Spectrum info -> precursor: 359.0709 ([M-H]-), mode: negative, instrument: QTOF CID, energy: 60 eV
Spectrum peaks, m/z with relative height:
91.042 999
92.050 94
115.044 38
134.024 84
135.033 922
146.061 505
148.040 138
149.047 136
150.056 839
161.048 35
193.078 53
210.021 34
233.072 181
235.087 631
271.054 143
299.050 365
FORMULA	C17H16N2O5S
SMILES	C1CC(=O)Nc2ccc(S(=O)(=O)Nc3cccc(C(=O)OC)c3)cc21
NAME	methyl 3-(2-oxo-1,2,3,4-tetrahydroquinoline-6-sulfonamido)benzoate
